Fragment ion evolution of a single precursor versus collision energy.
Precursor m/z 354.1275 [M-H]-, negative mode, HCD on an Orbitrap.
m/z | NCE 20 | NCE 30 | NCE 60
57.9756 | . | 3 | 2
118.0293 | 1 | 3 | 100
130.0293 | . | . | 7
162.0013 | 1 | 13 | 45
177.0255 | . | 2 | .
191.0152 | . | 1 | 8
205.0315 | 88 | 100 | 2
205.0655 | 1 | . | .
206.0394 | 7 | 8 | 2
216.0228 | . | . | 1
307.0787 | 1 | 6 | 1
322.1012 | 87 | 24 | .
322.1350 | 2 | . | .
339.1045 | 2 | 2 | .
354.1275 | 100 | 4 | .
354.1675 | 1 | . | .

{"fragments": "322.1012 C18H16N3OS-; 205.0315 C9H7N3OS-", "formula": "C19H21N3O2S", "smiles": "COc1ccc(-c2nc(SCC(Cc3ccccc3)OC)n[nH]2)cc1"}
